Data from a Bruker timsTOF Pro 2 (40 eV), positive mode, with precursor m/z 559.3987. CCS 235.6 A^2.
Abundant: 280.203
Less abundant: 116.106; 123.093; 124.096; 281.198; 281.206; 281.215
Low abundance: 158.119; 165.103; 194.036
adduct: [2M+H]+
neutral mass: 279.1947
formula: C15H25N3O2
fragments: 280.203 C15H26N3O2+, 123.093 C7H11N2+, 116.106 C6H14NO+
smiles: CCC1CN(C(=O)CC(C)c2c(C)n[nH]c2C)CC1O
